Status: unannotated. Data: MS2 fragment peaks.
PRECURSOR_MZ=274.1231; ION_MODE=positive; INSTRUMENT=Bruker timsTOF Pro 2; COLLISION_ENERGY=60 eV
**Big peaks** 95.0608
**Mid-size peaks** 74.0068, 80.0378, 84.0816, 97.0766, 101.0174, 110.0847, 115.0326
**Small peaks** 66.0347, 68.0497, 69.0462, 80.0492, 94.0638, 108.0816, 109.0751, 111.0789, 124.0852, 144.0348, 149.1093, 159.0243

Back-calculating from [M+H]+, 274.1231 - 1.0073 yields a neutral mass of 273.1158 Da.
Accurate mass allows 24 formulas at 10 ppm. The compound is C11H19N3O3S (+4.1 ppm, 4 rings plus double bonds).
The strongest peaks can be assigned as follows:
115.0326 C4H7N2S+, loss of C7H13NO3
101.0174 C3H5N2S+, loss of C8H15NO3
97.0766 C5H9N2+, loss of C6H11NO3S
95.0608 C5H7N2+, loss of C6H13NO3S
84.0816 C5H10N+, loss of C6H10N2O3S
80.0378 C4H4N2+, loss of C7H16NO3S
74.0068 C2H4NS+, loss of C9H16N2O3
Rough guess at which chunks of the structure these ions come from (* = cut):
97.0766 *c1cn(C)c(C)n1
95.0608 *c1cn(C)c(C)n1
Best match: Cc1nc(S(=O)(=O)N2CCOCC2(C)C)cn1C [C11H19N3O3S]
